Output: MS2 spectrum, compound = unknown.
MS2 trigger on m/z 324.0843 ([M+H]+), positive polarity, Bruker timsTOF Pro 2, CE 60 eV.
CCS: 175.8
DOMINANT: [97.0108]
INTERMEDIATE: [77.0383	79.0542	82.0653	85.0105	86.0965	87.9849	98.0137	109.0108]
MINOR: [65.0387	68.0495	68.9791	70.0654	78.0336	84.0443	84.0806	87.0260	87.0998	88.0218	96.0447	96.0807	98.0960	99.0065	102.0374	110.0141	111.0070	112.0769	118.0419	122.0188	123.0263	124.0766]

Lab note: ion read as [M+H]+, so M = 324.0843 - 1.0073 = 323.0770 Da.
Taking C14H17N3O2S2 from the 72 candidates at 10 ppm (+2.5 ppm error, RDBE 8).
Explained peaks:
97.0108 C5H5S+, loss of C9H13N3O2S
86.0965 C5H12N+, loss of C9H6N2O2S2
85.0105 C4H5S+, loss of C10H13N3O2S
84.0806 C5H10N+, loss of C9H8N2O2S2
82.0653 C5H8N+, loss of C9H10N2O2S2
Fragmentation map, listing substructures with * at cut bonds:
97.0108 *Cc1cccs1
86.0965 *N(CC)C1CC1
85.0105 *c1cccs1
84.0806 *N(CC)C1CC1
Compound: CCN(C(=O)CSc1nnc(Cc2cccs2)o1)C1CC1; Formula: C14H17N3O2S2
